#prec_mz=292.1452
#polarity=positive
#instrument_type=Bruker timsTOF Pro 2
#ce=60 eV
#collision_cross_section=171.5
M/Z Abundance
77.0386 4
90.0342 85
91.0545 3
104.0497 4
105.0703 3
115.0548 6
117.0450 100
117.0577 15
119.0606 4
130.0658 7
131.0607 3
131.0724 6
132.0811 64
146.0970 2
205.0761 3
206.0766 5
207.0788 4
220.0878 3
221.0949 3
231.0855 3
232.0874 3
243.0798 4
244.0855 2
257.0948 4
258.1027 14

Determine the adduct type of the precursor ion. [M+H]+
What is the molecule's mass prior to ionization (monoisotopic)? 291.1372
What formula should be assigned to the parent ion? C18H18N3O+
Propose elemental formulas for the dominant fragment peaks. 132.0811 C9H10N+; 117.0450 C7H5N2+; 90.0342 C6H4N+
Deduce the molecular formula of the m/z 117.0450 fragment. C7H5N2+
m/z 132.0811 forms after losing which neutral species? C9H8N2O
Notable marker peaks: 77.0386 = phenyl
Deduce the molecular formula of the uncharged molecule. C18H17N3O
Double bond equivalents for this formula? 12
List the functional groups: amide; nitrile; benzene ring; pyridine
Identify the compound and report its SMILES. n1c(C(=O)N2c3ccccc3CCC2C)ccc(C#N)c1C
